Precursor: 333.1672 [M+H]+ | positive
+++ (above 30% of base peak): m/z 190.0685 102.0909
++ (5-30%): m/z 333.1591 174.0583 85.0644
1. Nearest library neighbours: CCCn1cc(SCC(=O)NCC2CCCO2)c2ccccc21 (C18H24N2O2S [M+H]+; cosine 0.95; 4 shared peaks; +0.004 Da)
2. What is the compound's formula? C15H20N6O3
3. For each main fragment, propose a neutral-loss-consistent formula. 102.0909 C5H12NO+
4. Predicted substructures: amide, morpholine, imidazole, pyrimidine
5. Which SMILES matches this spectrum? Cn1cnc2c(N3CCOC(C(=O)N4CCOCC4)C3)ncnc21
6. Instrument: Orbitrap ID-X
7. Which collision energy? NCE 30
